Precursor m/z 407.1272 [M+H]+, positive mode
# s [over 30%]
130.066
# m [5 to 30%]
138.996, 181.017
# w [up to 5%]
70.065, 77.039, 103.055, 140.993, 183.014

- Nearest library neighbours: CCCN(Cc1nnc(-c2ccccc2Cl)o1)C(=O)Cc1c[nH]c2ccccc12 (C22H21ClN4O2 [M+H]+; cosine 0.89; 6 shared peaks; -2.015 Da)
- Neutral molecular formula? C22H19ClN4O2
- Fingerprint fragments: 130.066 = indolylmethyl (quinolinium); 77.039 = phenyl
- Give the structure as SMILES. O=C(Cc1c[nH]c2ccccc12)N(Cc1nnc(-c2ccccc2Cl)o1)C1CC1
- Instrument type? Bruker timsTOF Pro 2
- Collision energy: 60 eV
- Collision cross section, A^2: 192.7
